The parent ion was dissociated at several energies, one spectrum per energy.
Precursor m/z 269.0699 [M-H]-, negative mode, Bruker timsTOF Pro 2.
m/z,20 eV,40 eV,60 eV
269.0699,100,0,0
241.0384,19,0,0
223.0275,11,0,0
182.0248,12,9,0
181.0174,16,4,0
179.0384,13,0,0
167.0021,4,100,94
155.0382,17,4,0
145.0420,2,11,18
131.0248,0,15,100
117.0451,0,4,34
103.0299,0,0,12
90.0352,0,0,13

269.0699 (C12H14ClN2O3-) rules the low-energy spectrum, and 131.0248 (C7H3N2O-) rules the high-energy one.
Q: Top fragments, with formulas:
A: 241.0384 C10H10ClN2O3-, 223.0275 C10H8ClN2O2-, 181.0174 C8H6ClN2O-, 179.0384 C9H8ClN2-, 167.0021 C7H4ClN2O-, 155.0382 C7H8ClN2-, 131.0248 C7H3N2O-, 117.0451 C7H5N2-
Q: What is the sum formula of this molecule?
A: C12H15ClN2O3
Q: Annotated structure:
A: CCOC(=O)CNc1cc(NC(C)=O)ccc1Cl
